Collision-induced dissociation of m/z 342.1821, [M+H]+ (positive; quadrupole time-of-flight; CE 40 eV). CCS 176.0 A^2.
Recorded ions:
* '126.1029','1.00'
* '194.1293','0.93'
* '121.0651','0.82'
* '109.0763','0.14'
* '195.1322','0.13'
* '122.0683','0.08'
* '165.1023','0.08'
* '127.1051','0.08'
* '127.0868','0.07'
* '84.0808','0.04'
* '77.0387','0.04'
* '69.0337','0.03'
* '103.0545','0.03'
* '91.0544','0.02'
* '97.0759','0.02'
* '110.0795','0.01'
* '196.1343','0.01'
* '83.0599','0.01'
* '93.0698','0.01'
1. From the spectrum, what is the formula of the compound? C19H23N3O3
2. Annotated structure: Cc1ccc(CC(=O)N2CCCC(c3noc(C4CC4)n3)C2)cc1O
